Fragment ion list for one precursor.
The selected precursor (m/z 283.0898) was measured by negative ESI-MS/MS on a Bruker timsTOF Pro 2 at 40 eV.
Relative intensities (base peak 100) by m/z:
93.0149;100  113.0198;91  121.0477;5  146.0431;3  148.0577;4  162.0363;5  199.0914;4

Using [M-H]-, the arithmetic 283.0898 + 1.0073 gives 284.0971 Da for M.
Mass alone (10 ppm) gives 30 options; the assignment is C13H14F2N2O3, error -0.6 ppm, RDBE 7.
Sub-formulas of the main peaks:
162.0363 C9H5FNO-, loss of C4H8FNO2
113.0198 C6H3F2-, loss of C7H10N2O3
93.0149 C6H2F-, loss of C7H11FN2O3
Verdict: 2-[4-(2,4-difluorobenzoyl)piperazin-1-yl]acetic acid, formula C13H14F2N2O3, SMILES O=C(O)CN1CCN(C(=O)c2ccc(F)cc2F)CC1.
